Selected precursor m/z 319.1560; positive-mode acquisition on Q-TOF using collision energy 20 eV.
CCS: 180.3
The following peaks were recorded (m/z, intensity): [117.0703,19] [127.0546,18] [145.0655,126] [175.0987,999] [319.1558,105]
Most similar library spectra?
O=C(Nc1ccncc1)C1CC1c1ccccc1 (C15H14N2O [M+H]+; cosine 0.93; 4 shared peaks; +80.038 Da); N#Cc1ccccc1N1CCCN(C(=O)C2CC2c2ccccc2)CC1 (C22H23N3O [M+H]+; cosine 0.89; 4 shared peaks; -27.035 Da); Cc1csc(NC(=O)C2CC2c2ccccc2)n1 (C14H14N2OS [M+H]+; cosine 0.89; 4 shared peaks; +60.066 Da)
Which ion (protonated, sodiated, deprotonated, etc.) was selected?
[M+H]+
Monoisotopic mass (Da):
318.1481
Molecular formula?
C19H18N4O
Annotated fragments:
175.0987 C9H11N4+, 145.0655 C10H9O+
Annotation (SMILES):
C(=O)(Nc1ccccc1-c1nncn1C)C1CC1c1ccccc1
